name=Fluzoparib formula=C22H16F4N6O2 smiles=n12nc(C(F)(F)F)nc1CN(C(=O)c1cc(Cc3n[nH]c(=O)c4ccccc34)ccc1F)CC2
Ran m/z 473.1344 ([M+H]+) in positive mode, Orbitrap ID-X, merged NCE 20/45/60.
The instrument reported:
mz[103.0541]=17
mz[109.0447]=14 C7H6F+
mz[130.0286]=8 C8H4NO+
mz[137.0395]=100 C8H6FO+
mz[159.0550]=11 C9H7N2O+
mz[164.0506]=10 C9H7FNO+
mz[208.0558]=6
mz[233.0708]=12 C15H9N2O+
mz[239.0613]=7
mz[252.0688]=6
mz[253.0768]=27 C15H10FN2O+
mz[261.0654]=15 C16H9N2O2+
mz[281.0718]=90 C16H10FN2O2+
mz[305.0842]=41
mz[323.0947]=16
mz[473.1347]=29 C22H17F4N6O2+
